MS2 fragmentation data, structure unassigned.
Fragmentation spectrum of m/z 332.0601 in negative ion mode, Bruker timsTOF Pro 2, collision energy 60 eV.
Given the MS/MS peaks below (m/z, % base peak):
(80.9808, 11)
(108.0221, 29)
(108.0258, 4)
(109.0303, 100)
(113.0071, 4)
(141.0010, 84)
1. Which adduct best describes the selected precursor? [M-H]-
2. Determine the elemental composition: C16H15NO5S
3. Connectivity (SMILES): COC(=O)c1ccc(C(=O)NCC2COc3ccccc3O2)s1
4. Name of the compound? methyl 5-{[(2,3-dihydro-1,4-benzodioxin-2-yl)methyl]carbamoyl}thiophene-2-carboxylate
